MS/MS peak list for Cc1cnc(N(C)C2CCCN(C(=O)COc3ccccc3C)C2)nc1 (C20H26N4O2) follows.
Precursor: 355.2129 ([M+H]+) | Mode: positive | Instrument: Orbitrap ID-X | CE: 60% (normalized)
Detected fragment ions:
83.073 164 C5H9N+
84.080 254 C5H10N+
91.054 256 C7H7+
93.070 157 C7H9+
121.065 554 C8H9O+
148.087 999 C8H10N3+
162.102 217 C9H12N3+
176.118 323 C10H14N3+
